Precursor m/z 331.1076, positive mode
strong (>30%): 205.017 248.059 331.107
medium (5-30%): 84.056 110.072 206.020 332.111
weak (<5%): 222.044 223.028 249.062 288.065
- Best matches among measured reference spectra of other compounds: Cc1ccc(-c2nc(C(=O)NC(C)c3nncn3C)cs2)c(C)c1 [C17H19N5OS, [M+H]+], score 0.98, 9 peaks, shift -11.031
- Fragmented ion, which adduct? [M+H]+
- So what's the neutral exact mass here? 330.0996
- So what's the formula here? C15H15ClN6O
- Note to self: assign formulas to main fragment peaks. 248.059 C12H11ClN3O+; 205.017 C10H6ClN2O+; 110.072 C5H8N3+
- Please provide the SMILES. c1(Cl)ccccc1-n1ccc(C(=O)NC(C)c2nncn2C)n1
- Instrument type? Bruker timsTOF Pro 2
- CE: 20 eV
- CCS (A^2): 181.6
